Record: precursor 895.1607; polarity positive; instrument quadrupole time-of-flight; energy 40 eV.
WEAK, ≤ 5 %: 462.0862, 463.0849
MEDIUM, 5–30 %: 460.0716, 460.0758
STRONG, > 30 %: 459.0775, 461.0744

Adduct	[2M+Na]+
Formula	C20H21ClN2O5S
